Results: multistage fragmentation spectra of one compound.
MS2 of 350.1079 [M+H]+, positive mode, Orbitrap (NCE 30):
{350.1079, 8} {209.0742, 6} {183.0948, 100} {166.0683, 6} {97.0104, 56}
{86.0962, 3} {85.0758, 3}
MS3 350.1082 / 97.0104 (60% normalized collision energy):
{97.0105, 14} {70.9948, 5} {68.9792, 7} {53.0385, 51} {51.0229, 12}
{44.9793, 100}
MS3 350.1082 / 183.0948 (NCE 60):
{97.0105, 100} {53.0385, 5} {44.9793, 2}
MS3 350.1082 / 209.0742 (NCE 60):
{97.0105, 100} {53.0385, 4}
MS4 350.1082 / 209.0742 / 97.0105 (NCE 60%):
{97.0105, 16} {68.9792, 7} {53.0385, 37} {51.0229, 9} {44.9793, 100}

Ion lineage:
C17H21ClN3OS+, minus C12H16ClN3O gives C5H5S+
C17H21ClN3OS+, minus C8H6ClNO gives C9H15N2S+
C17H21ClN3OS+, minus C7H8ClN gives C10H13N2OS+, minus C5H8N2O gives C5H5S+
Formula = C17H20ClN3OS
Smiles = O=C(NCc1ccc(Cl)cc1)NC1CCN(Cc2ccsc2)C1
